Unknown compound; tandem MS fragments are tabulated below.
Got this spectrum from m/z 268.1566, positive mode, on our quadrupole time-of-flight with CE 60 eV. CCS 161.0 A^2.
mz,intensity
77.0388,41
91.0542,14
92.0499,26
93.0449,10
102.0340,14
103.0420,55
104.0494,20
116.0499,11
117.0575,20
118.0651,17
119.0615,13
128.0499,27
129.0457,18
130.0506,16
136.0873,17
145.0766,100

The [M+H]+ assignment implies a neutral mass of 268.1566 - 1.0073 = 267.1493 Da.
We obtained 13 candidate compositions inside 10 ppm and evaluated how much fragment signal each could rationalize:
C12H18FN5O -0.8 ppm, 86%
C15H17N5 +3.5 ppm, 96%
C12H21N5S -9.1 ppm, 86%
With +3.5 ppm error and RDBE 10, C15H17N5 fits the fragments better than the alternatives.
Going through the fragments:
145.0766 C9H9N2+, loss of C6H9N3
136.0873 C7H10N3+, loss of C8H8N2
129.0457 C8H5N2+, loss of C7H13N3
128.0499 C9H6N+, loss of C6H12N4
119.0615 C7H7N2+, loss of C8H11N3
102.0340 C7H4N+, loss of C8H14N4
77.0388 C6H5+, loss of C9H13N5; phenyl
Structural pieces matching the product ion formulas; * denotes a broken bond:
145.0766 *Cc1nc2ccccc2n1C
136.0873 *CN(C)c1nccc(C)n1
129.0457 *c1nc2ccccc2n1C
119.0615 *c1nc2ccccc2n1*
This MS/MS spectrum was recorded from c1(N(C)Cc2nc3ccccc3n2C)nccc(C)n1, which has the formula C15H17N5.
